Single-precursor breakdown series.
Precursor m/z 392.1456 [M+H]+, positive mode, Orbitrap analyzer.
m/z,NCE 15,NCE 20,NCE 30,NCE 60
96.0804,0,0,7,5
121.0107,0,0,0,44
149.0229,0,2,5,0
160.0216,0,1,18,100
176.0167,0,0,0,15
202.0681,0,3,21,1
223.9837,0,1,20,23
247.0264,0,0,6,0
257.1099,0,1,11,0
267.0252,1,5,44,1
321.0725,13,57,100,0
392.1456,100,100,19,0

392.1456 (C19H26N3O2S2+) dominates at low energy and 160.0216 (C9H6NS+) at high energy.
FORMULA	C19H25N3O2S2
SMILES	O=S(=O)(c1cnc(-c2ccccc2)s1)N1CCCC(N2CCCC2)CC1
